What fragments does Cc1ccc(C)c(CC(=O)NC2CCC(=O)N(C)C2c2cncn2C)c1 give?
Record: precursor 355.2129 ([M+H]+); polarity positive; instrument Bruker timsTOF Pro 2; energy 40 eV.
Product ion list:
major [over 30%]: 119.086	127.088	150.104	178.099	192.114	209.140
moderate [5 to 30%]: 83.061	95.061	109.077	110.061	136.088	137.072	164.120	191.130
minor [up to 5%]: 91.055	99.092	151.087	161.072	168.114	355.213
